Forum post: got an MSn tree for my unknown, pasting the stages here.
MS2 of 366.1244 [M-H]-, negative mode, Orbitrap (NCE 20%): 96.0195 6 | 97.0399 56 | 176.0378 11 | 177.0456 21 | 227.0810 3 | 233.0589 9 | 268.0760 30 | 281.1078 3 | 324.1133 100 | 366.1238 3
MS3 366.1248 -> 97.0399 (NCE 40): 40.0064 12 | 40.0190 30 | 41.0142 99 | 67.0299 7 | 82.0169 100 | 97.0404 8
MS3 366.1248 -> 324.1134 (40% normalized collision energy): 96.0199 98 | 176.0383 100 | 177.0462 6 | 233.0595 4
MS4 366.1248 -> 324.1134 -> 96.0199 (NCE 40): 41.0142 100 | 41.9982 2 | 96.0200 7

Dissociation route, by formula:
C20H17FN3O3- -(C16H12FNO2)-> C4H5N2O-
C20H17FN3O3- -(C2H2O)-> C18H15FN3O2-
Q: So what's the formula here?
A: C20H18FN3O3
Q: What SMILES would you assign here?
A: Cc1cc(NC(=O)C(Cc2ccccc2)NC(=O)c2ccc(F)cc2)no1
